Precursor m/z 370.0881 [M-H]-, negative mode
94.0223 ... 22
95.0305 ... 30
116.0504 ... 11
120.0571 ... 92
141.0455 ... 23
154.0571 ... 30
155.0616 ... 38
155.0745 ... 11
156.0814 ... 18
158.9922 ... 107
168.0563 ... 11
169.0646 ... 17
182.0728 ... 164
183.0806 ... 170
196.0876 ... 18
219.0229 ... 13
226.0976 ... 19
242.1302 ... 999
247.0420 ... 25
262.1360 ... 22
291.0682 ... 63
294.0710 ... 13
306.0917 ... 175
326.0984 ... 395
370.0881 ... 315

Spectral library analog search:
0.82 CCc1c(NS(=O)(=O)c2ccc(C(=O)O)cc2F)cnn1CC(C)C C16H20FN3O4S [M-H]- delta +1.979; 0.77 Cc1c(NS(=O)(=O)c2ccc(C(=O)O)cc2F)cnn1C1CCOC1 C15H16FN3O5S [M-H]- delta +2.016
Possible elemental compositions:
C16H22NO5PS (-0.7 ppm), C15H18FN3O5S (+0.7 ppm), C9H20F3N3O7S (-5.5 ppm), C15H19ClFN5OS (-7.8 ppm); 126 CHNOPSFCl formulas within 10 ppm
Molecular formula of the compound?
C15H18FN3O5S
What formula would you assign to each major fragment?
326.0984 C14H17FN3O3S-; 306.0917 C14H16N3O3S-; 158.9922 C6H4FO2S-; 120.0571 C6H6N3-; 95.0305 C6H4F-
Common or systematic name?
3-fluoro-4-{[1-(2-methoxyethyl)-3,5-dimethyl-1H-pyrazol-4-yl]sulfamoyl}benzoic acid
Report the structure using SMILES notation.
COCCn1nc(C)c(NS(=O)(=O)c2ccc(C(=O)O)cc2F)c1C
Which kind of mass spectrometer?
Bruker timsTOF Pro 2
Collision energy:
stepped 20/40/60 eV
CCS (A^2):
177.1
